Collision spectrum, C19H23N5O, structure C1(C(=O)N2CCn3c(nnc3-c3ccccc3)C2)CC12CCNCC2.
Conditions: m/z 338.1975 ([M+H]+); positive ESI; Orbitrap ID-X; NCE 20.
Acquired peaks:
Peak m/z	Relative intensity
112.1119	3
138.0912	3
201.1133	39
309.1709	5
338.1972	100
